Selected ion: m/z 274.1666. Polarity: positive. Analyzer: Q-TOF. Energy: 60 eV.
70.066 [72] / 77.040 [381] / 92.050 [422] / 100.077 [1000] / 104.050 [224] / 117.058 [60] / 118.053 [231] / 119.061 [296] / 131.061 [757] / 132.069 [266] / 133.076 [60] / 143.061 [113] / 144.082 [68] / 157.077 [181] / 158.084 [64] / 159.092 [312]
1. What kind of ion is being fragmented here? [M+H]+
2. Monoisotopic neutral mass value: 273.1590
3. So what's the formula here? C14H19N5O
4. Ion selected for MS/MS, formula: C14H20N5O+
5. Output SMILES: C1CN(CCCc2nnnn2-c2ccccc2)CCO1
